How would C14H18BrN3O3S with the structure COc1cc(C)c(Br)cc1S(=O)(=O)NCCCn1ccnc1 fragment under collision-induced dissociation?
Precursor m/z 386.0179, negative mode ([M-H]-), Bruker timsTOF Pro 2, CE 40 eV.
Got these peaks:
"mass/charge","height"
"64.971","16"
"67.031","25"
"78.919","100"
"184.954","2"
"199.947","3"
"232.926","2"
"386.015","7"
CCS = 181.5
